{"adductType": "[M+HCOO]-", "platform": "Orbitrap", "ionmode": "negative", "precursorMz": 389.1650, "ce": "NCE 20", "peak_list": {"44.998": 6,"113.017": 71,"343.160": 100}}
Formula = C18H24N4OS
Fragments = 343.160 C18H23N4OS-, 113.017 C4H5N2S-
Smiles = Cc1cnc(NC(=O)NC2CCN(CCc3ccccc3)CC2)s1
